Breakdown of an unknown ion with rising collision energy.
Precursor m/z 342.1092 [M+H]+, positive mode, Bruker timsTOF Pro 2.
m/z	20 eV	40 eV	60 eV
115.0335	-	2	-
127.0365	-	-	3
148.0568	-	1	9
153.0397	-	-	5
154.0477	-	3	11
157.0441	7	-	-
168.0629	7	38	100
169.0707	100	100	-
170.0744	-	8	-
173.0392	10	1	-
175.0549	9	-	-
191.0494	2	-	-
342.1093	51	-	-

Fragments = 168.0629 C9H8F2N+, 154.0477 C8H6F2N+
Formula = C15H17F2N3O2S
Smiles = CCn1cc(S(=O)(=O)N2CCCc3cc(F)cc(F)c32)nc1C
